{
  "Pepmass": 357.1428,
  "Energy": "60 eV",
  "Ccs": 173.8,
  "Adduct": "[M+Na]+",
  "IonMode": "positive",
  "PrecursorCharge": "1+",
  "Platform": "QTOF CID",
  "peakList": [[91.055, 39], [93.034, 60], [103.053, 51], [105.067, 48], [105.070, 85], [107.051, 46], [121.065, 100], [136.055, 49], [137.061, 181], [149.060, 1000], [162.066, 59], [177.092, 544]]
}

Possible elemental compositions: C13H18F4N6 (+2.0 ppm), C17H22N2O5 (+2.1 ppm), C13H26F3O4P (+4.5 ppm), C20H24F2S (-9.3 ppm); 48 CHNOPSFCl formulas within 10 ppm
Which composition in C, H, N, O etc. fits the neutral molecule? C17H22N2O5
Sum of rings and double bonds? 8
Deduced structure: CC(C)(NC(=O)CCN1CCOC1=O)c1ccc2c(c1)OCCO2
